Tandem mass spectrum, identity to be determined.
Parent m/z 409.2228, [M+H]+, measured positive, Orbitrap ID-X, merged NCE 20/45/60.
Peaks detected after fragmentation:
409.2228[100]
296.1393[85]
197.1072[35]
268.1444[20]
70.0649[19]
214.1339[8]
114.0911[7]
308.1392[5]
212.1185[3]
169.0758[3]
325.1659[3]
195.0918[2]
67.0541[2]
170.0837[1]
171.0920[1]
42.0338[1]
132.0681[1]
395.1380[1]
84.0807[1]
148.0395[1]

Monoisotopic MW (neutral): 408.2161. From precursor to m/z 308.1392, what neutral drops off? C5H11NO. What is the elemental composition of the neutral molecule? C23H28N4O3. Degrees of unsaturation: 12. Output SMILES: O=C(C1CC(=O)N(C2CCOCC2)C1)N1CCC(c2ccc3cccnc3n2)CC1.
